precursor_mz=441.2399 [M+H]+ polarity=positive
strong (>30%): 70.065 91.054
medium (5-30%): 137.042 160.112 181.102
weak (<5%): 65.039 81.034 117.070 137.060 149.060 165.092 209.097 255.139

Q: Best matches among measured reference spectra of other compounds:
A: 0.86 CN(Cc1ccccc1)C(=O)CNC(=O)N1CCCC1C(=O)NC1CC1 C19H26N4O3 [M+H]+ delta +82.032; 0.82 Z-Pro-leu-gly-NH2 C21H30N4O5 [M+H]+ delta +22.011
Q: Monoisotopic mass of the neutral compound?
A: 440.2311
Q: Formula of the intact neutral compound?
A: C25H32N2O5
Q: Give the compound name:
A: BENZYL 2-{[2-(3,4-DIETHOXYPHENYL)ETHYL]CARBAMOYL}PYRROLIDINE-1-CARBOXYLATE
Q: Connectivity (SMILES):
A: CCOc1ccc(CCNC(=O)C2CCCN2C(=O)OCc2ccccc2)cc1OCC
Q: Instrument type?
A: Orbitrap ID-X
Q: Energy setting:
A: NCE 60%
